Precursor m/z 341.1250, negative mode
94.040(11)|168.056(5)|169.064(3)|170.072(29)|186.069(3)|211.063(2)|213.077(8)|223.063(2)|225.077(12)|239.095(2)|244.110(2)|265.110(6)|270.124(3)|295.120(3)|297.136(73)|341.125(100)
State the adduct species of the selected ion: [M-H]-. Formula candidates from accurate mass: C15H26ClF2O2P (-1.2 ppm), C17H18N4O4 (-1.5 ppm), C10H18ClF3N8 (+8.1 ppm), C16H29Cl2FS (-8.3 ppm); 65 CHNOPSFCl formulas within 10 ppm. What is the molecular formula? C17H18N4O4. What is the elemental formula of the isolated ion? C17H17N4O4-. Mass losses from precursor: CO2 (carbon dioxide) to 297.136. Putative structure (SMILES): COC1(C(=O)O)CCN(C(=O)c2cccc(Nc3cnccn3)c2)C1. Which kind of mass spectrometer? Bruker timsTOF Pro 2. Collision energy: 20/40/60 eV combined. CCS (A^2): 261.2.
